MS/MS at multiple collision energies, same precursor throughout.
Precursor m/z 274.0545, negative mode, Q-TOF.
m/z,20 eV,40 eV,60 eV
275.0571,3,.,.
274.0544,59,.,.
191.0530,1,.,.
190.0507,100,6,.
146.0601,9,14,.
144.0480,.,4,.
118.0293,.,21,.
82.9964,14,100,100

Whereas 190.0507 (C10H8NO3-) is the most intense fragment under gentle conditions, 82.9964 (C4H3S-) prevails under harsh ones.
Question: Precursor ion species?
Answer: [M-H]-
Question: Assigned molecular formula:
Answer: C14H13NO3S
Question: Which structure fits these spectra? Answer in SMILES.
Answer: O=C(O)CCc1ccc(NC(=O)c2cccs2)cc1
